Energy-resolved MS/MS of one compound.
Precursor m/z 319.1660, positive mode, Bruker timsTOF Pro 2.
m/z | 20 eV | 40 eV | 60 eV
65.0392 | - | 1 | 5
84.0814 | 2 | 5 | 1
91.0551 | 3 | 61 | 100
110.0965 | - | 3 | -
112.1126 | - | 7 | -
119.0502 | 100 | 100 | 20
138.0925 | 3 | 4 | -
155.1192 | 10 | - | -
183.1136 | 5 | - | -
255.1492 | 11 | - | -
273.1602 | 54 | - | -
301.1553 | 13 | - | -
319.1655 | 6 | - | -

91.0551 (C7H7+) becomes the base peak at high energy, while 119.0502 (C8H7O+) holds that role at low energy.
ADDUCT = [M+H]+
FRAGMENTS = 301.1553 C17H21N2O3+; 273.1602 C16H21N2O2+; 255.1492 C16H19N2O+; 119.0502 C8H7O+; 91.0551 C7H7+
FORMULA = C17H22N2O4
SMILES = Cc1ccccc1C(=O)NC1CCN(C(C(=O)O)C(C)C)C1=O
